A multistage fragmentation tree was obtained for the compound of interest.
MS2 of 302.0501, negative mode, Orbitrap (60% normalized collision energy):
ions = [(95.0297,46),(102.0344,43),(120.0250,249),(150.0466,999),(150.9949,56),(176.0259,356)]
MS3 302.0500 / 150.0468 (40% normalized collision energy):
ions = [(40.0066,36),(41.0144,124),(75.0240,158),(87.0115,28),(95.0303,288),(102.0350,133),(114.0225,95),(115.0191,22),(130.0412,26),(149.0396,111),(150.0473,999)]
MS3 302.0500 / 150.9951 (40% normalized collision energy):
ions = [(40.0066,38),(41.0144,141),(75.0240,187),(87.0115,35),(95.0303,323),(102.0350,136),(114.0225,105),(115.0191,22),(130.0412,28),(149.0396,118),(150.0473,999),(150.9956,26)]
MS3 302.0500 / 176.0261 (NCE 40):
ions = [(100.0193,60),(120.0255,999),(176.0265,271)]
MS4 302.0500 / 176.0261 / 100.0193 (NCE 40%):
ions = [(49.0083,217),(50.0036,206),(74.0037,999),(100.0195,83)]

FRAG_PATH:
C15H10ClFN3O-, minus C8H5ClO gives C7H5FN3-
C15H10ClFN3O-, minus C7H6FN3 gives C8H4ClO-
C15H10ClFN3O-, minus C7H7Cl gives C8H3FN3O-, minus CHFN2O gives C7H2N-
Adduct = [M-H]-
Formula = C15H11ClFN3O
Smiles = O=C(Cc1cccc(Cl)c1)Nc1n[nH]c2cccc(F)c12
Name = EDJ-MED-c8e7a002-13
